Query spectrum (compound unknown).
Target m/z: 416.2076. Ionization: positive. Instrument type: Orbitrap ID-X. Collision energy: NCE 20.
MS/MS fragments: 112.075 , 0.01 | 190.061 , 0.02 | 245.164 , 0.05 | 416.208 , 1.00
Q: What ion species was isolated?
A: [M+H]+
Q: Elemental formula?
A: C24H25N5O2
Q: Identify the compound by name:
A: 2-METHYL-1-{1-[5-(PYRIDIN-4-YL)-1H-PYRAZOLE-3-CARBONYL]PIPERIDINE-4-CARBONYL}-2,3-DIHYDRO-1H-INDOLE
Q: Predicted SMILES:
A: CC1Cc2ccccc2N1C(=O)C1CCN(C(=O)c2cc(-c3ccncc3)n[nH]2)CC1
